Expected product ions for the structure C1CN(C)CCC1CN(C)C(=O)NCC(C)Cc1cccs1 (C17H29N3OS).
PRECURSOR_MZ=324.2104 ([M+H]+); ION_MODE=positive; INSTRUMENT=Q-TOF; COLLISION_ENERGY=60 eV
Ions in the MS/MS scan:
large (> 30 %) at m/z 112.112 [C7H14N+].
medium (5–30 %) at m/z 82.065 [C5H8N+],83.073 [C5H9N+],97.011 [C5H5S+].
small (≤ 5 %) at m/z 69.070 [C5H9+],70.065 [C4H8N+],84.081 [C5H10N+],110.097 [C7H12N+].
Ion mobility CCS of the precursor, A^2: 176.6
